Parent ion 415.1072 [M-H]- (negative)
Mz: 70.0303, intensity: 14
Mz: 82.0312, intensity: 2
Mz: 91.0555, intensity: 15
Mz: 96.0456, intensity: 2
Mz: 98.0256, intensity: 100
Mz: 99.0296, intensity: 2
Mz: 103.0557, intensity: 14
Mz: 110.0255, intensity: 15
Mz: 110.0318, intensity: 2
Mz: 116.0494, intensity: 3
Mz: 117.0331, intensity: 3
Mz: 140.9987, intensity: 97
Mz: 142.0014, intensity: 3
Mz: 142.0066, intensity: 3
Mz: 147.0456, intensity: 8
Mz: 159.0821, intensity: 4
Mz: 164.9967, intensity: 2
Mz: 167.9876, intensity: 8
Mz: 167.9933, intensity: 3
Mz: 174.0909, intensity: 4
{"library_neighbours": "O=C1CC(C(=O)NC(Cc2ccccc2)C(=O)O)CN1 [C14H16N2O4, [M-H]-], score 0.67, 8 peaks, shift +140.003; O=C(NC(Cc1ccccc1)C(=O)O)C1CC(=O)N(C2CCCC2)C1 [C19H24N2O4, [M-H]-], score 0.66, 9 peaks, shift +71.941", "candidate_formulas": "C21H21ClN2O5 (+1.4 ppm), C19H25FO5S2 (+4.2 ppm), C16H21FN4O6S (-5.1 ppm), C11H20F3N8O2PS (+6.0 ppm), C13H21F5O9 (+9.4 ppm); 227 CHNOPSFCl formulas within 10 ppm", "formula": "C21H21ClN2O5", "smiles": "COc1ccc(Cl)cc1N1CC(C(=O)NC(Cc2ccccc2)C(=O)O)CC1=O", "instrument": "Bruker timsTOF Pro 2", "collision_energy": "60 eV", "ccs": "194.5"}
